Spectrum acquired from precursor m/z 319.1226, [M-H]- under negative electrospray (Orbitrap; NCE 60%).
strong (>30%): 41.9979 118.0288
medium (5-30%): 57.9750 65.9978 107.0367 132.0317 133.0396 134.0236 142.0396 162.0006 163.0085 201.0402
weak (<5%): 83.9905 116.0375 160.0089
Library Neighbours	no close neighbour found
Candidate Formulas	C12H24ClF3N2S (-0.6 ppm), C15H20N4O2S (-2.6 ppm), C13H14F2N8 (-3.4 ppm), C7H22ClFN8OS (-3.5 ppm); 25 CHNOPSFCl formulas within 5 ppm
Formula	C15H20N4O2S
Smiles	CCCSc1n[nH]c(=O)nc1Nc1ccccc1OC(C)C
